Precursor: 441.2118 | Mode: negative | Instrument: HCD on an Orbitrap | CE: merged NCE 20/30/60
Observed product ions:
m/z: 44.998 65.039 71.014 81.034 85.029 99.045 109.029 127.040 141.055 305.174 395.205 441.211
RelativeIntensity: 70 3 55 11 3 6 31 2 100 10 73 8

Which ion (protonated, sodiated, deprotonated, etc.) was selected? [M+HCOO]-
If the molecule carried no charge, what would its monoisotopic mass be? 396.2148
Assign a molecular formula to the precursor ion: C22H33O9-
Base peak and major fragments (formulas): 395.205 C21H31O7-; 141.055 C7H9O3-; 109.029 C6H5O2-; 71.014 C3H3O2-; 44.998 CHO2-
Write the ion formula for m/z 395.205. C21H31O7-
Neutral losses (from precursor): CH2O2 (formic acid from the adduct) to 395.205
Which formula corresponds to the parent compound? C21H32O7
Anyone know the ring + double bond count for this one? 6
Compound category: Organic oxygen compounds > Organooxygen compounds > Carbohydrates and carbohydrate conjugates
What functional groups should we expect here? lactone; alcohol; methoxy
Deduced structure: COC1OC(O)C2(CCC3(O2)C(C)CC2OC(=O)C4(C)CCCC3(C)C24)C1O
